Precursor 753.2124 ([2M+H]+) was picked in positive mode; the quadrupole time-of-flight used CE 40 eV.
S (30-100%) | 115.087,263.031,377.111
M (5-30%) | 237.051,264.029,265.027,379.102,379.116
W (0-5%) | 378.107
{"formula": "C17H20N4O2S2", "name": "3-{2-methyl-4-[(4-methyl-1,3-thiazol-2-yl)sulfanyl]phenyl}-1-(2-oxopiperidin-3-yl)urea", "smiles": "Cc1csc(Sc2ccc(NC(=O)NC3CCCNC3=O)c(C)c2)n1"}
